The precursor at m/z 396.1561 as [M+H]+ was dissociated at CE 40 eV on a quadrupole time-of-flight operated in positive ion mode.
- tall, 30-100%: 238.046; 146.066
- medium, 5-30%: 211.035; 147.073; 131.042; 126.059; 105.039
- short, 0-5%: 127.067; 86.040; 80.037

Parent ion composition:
C19H24F2N3O2S+
Propose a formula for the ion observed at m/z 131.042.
C5H5F2N2+
Assign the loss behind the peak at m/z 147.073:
C13H15NO2S
Which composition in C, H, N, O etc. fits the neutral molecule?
C19H23F2N3O2S
What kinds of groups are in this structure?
sulfonamide; benzene ring; pyrazole
Deduced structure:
Cc1cc(C)cc(C2=CCN(S(=O)(=O)c3c(C(F)F)c(C)nn3C)CC2)c1
